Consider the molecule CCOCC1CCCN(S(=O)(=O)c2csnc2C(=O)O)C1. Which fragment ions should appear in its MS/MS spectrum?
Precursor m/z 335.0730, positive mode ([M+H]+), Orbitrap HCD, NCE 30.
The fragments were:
**s over 30%** 81.0697 / 96.0806 / 97.0885 / 190.9943 / 245.0413
**m 5 to 30%** 59.0490 / 69.0697 / 79.0541 / 82.0650 / 95.0728 / 98.0963 / 112.0756 / 114.0912 / 147.9520 / 176.9790 / 181.0795 / 202.9579 / 220.9685 / 234.9845 / 271.0209
